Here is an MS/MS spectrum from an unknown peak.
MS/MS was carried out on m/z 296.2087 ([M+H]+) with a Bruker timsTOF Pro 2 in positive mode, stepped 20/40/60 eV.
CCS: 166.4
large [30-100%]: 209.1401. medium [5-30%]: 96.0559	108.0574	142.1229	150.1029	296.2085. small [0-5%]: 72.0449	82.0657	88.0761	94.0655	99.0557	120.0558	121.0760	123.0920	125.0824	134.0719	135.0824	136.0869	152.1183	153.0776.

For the [M+H]+ case the neutral comes to 296.2087 - 1.0073 = 295.2014 Da.
Neutral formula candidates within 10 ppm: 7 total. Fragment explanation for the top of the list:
C14H25N5O2 +2.0 ppm, 98%
C12H30N3O3P -3.6 ppm, 72%
C13H30ClN3O2 -4.2 ppm, 63%
C9H26ClN9 +4.9 ppm, 69%
Top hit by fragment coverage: C14H25N5O2 [+2.0 ppm, RDBE 5]
Consistent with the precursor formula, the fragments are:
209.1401 C10H17N4O+, loss of morpholine (C4H9NO)
150.1029 C8H12N3+, loss of C6H14N2O2
142.1229 C8H16NO+, loss of C6H10N4O
136.0869 C7H10N3+, loss of C7H16N2O2
125.0824 C5H9N4+, loss of C9H17NO2
108.0574 C5H6N3+, loss of C9H20N2O2
96.0559 C4H6N3+, loss of C10H20N2O2
Portions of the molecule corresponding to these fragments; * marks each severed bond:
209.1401 *C(C)(C)CNc1cnn(CC(=O)NC)c1
150.1029 *Cn1cc(NCC(*)(C)C)cn1
142.1229 *CC(C)(C)N1CCOCC1
136.0869 *n1cc(NCC(*)(C)C)cn1
The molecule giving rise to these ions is CNC(=O)Cn1cc(NCC(C)(C)N2CCOCC2)cn1 (C14H25N5O2).
